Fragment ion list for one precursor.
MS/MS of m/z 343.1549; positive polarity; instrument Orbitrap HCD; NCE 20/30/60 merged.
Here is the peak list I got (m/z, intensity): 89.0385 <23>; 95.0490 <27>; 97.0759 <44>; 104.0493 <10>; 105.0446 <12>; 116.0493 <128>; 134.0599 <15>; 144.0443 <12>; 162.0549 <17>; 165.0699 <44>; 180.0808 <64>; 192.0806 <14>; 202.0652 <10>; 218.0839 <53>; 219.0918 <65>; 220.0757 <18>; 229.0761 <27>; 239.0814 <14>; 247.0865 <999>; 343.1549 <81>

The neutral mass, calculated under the [M+H]+ assumption, is 343.1549 - 1.0073 = 342.1476 Da.
Even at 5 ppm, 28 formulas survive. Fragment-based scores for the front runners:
C11H16F2N10O -0.1 ppm, 98%
C13H22N6O3S +0.6 ppm, 82%
C13H19F5N4O -0.8 ppm, 79%
C21H18N4O -1.3 ppm, 98%
C13H20ClFN8 -2.1 ppm, 82%
Rather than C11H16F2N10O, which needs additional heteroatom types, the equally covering C21H18N4O is selected (-1.3 ppm, RDBE 15).
Top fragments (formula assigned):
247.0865 C16H11N2O+, loss of C5H8N2
219.0918 C15H11N2+, loss of C6H8N2O
218.0839 C15H10N2+, loss of C6H9N2O
97.0759 C5H9N2+, loss of C16H10N2O
Solution: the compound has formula C21H18N4O and SMILES Cc1cc(C)n(C(=O)c2cnn(-c3ccccc3)c2-c2ccccc2)n1.
